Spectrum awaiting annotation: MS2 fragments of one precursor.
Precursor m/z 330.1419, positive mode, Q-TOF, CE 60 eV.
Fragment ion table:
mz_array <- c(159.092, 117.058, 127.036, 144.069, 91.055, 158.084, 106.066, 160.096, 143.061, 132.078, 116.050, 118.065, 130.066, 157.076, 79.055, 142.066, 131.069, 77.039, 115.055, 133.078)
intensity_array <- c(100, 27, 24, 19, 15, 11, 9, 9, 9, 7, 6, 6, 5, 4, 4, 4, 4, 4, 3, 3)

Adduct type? [M+H]+
Neutral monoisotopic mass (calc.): 329.1340
What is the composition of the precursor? C18H18F2N3O+
Propose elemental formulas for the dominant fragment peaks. 159.092 C10H11N2+, 144.069 C9H8N2+, 127.036 C7H5F2+
m/z 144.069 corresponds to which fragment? C9H8N2+
Which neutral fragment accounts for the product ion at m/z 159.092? C8H7F2NO
Structurally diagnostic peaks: 91.055 = benzyl/tropylium
Formula: C18H17F2N3O
Index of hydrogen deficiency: 11
Moieties: amide; benzene ring; imidazole; aryl fluoride
Compound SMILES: Cc1cccc2nc(CNC(=O)Cc3c(F)cccc3F)n(C)c12
